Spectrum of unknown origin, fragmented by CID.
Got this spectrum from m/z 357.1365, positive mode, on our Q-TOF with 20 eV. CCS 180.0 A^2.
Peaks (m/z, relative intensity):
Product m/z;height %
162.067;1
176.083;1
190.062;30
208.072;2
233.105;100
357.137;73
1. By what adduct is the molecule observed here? [M+H]+
2. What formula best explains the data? C18H17FN4O3
3. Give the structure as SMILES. Cc1oc(-c2cnn(C)c2)nc1C(=O)N1CCOc2cccc(F)c2C1
